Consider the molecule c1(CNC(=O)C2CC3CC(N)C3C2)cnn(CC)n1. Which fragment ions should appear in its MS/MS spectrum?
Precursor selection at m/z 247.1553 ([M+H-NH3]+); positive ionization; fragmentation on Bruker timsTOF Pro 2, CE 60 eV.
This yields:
STRONG	77.0393 [C6H5+],91.0545 [C7H7+],82.0402 [C3H4N3+]
MEDIUM	110.0716 [C5H8N3+],93.0708 [C7H9+],78.0470 [C6H6+]
WEAK	74.0163 [C6H2+]
